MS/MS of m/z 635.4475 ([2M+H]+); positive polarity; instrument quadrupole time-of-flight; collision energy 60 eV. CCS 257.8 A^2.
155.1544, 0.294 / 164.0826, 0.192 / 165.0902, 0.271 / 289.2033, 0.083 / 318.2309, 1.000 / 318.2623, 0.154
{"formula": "C17H27N5O", "precursor_ion": "C34H55N10O2+", "fragments": "318.2309 C17H28N5O+, 164.0826 C8H10N3O+, 155.1544 C9H19N2+", "smiles": "O=C(c1cn[nH]c1C1CCNC1)N1CCC(N2CCCCC2)C1", "name": "1-{1-[5-(pyrrolidin-3-yl)-1H-pyrazole-4-carbonyl]pyrrolidin-3-yl}piperidine"}
